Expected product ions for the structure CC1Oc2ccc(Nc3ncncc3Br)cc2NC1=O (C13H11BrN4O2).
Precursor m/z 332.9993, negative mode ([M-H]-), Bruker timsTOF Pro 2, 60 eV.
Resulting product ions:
**dominant, > 30 %** 78.9189, 169.0518
**intermediate, 5–30 %** 181.0283, 92.0252, 142.0409, 197.0475, 170.0357
**minor, ≤ 5 %** 208.0507, 153.0337
